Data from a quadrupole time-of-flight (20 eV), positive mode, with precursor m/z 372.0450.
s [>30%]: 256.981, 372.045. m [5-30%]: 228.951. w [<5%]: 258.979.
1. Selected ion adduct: [M+H]+
2. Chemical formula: C15H18BrNO5
3. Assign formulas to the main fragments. 256.981 C10H10BrO3+, 228.951 C8H6BrO3+
4. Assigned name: 1-(3-bromo-4-ethoxy-5-methoxybenzoyl)pyrrolidine-3-carboxylic acid
5. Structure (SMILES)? CCOc1c(Br)cc(C(=O)N2CCC(C(=O)O)C2)cc1OC
